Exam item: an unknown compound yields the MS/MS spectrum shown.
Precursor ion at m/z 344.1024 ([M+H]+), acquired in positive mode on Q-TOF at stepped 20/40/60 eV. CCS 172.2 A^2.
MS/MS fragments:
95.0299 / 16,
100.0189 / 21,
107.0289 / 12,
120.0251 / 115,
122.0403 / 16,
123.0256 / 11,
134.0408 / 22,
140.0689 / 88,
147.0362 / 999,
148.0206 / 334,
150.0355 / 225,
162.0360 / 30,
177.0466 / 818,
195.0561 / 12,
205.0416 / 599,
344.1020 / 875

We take [M+H]+, so the intact neutral weighs 344.1024 - 1.0073 = 343.0951 Da.
Taking C15H13F4N3O2 from the 86 candidates at 10 ppm (+2.1 ppm error, RDBE 9).
Assign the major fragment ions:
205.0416 C10H6FN2O2+, loss of C5H8F3N
140.0689 C5H9F3N+, loss of C10H5FN2O2
120.0251 C4H4F2NO+, loss of C11H10F2N2O
We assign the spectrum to N-cyclopropyl-2-(7-fluoro-4-oxo-3,4-dihydroquinazolin-2-yl)-N-(2,2,2-trifluoroethyl)acetamide, formula C15H13F4N3O2, SMILES O=C(Cc1nc2cc(F)ccc2c(=O)[nH]1)N(CC(F)(F)F)C1CC1.
